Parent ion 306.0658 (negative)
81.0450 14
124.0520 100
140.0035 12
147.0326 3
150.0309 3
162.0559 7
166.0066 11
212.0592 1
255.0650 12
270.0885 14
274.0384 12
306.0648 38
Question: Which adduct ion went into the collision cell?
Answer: [M-H]-
Question: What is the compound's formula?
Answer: C14H14ClN3O3
Question: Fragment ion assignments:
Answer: 274.0384 C13H9ClN3O2-; 270.0885 C14H12N3O3-; 255.0650 C13H9N3O3-; 166.0066 C8H5ClNO-; 162.0559 C9H8NO2-; 124.0520 C5H6N3O-; 81.0450 C4H5N2-
Question: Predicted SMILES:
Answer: COc1cccc(Cl)c1CC(=O)Nc1cc(C)[nH]c(=O)n1
Question: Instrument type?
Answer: Bruker timsTOF Pro 2
Question: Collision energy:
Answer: stepped 20/40/60 eV
Question: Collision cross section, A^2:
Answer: 171.8
